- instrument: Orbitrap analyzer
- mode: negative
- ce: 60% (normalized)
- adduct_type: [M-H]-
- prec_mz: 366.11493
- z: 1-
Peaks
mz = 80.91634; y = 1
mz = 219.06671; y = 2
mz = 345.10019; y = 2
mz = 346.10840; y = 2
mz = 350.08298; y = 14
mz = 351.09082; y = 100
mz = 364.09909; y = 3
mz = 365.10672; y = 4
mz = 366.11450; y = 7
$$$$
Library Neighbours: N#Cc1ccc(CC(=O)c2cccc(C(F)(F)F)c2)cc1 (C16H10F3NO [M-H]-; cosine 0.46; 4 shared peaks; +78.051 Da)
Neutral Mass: 367.1233
Formula: C22H14FN5
Smiles: Cc1[nH]c2ccc(F)cc2c1-c1nc2c3cccnc3c3ncccc3c2[nH]1
